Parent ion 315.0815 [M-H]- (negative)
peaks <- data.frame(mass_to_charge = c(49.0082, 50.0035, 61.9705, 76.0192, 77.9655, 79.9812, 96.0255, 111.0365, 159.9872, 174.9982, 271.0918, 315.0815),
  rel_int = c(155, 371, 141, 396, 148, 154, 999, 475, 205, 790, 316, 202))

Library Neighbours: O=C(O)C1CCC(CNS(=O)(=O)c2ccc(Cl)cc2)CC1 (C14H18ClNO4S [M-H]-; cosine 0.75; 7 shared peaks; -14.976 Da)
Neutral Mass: 316.0893
Candidate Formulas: C13H17FN2O4S (-1.7 ppm), C14H18FO5P (+3.8 ppm), C13H20ClF3OS (+3.9 ppm), C8H20N4O5S2 (+4.0 ppm); 32 CHNOPSFCl formulas within 5 ppm
Formula: C13H17FN2O4S
Smiles: CCC1(C(=O)O)CCN(S(=O)(=O)c2cncc(F)c2)CC1
Instrument: Orbitrap ID-X, MSn scans merged into one pseudo-MS2
Collision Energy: stepped or merged NCE 20/30/40/45/60
